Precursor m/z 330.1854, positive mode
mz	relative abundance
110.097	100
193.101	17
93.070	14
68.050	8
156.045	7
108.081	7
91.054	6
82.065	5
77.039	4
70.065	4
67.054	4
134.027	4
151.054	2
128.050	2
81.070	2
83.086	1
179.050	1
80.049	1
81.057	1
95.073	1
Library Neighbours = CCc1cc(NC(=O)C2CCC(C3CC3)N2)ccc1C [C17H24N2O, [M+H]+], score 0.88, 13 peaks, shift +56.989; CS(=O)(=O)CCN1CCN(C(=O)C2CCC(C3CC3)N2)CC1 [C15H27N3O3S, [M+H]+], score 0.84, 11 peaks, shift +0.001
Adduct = [M+H]+
Candidate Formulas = C10H22F3N7O2 (-1.8 ppm), C15H27N3O3S (+2.5 ppm), C13H29F2N3S2 (+3.1 ppm), C17H25F2NO3 (-6.5 ppm), C15H24FN3O4 (+9.2 ppm); 33 CHNOPSFCl formulas within 10 ppm
Formula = C15H27N3O3S
Fragments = 110.097 C7H12N+; 93.070 C7H9+; 68.050 C4H6N+
Smiles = CC(C)NS(=O)(=O)C1CCN(C(=O)C2CCC(C3CC3)N2)C1
Name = 1-(5-cyclopropylpyrrolidine-2-carbonyl)-N-(propan-2-yl)pyrrolidine-3-sulfonamide
Instrument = Bruker timsTOF Pro 2
Collision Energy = 40 eV
Ccs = 178.9
